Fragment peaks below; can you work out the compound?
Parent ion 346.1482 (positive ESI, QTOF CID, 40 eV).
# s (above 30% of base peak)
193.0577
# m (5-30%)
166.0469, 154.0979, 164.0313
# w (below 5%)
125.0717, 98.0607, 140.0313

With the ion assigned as [M+H]+, the free molecule has mass 346.1482 - 1.0073 = 345.1409.
Elemental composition C17H17F2N5O (+2.3 ppm, RDBE 11), picked from 55 formulas within 10 ppm.
Top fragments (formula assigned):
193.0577 C10H7F2N2+, loss of C7H11N3O
164.0313 C9H4F2N+, loss of C8H14N4O
154.0979 C7H12N3O+, loss of C10H6F2N2
125.0717 C6H9N2O+, loss of C11H9F2N3
Explained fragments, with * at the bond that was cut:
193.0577 *Cc1c[nH]nc1-c1c(F)cccc1F
154.0979 *N1CCC(c2nc(C)no2)C1
Annotated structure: 5-(1-{[3-(2,6-difluorophenyl)-1H-pyrazol-4-yl]methyl}pyrrolidin-3-yl)-3-methyl-1,2,4-oxadiazole (C17H17F2N5O), Cc1noc(C2CCN(Cc3c[nH]nc3-c3c(F)cccc3F)C2)n1
